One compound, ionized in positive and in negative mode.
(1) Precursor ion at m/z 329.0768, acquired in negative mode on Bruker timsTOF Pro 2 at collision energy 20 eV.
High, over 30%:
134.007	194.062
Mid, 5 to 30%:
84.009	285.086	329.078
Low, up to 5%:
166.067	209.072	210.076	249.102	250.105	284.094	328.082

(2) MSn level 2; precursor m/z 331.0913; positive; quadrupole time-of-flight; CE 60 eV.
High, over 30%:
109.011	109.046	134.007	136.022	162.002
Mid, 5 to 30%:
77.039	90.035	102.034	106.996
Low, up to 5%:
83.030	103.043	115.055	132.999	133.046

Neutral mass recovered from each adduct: 330.0841 from 329.0768 as [M-H]-, 330.0840 from 331.0913 as [M+H]+.
Molecular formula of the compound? C17H15FN2O2S
Main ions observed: from the [M+H]+ precursor, 133.046 C9H6F+; 109.046 C7H6F+
SMILES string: O=C(NC(CO)Cc1ccc(F)cc1)c1snc2ccccc12
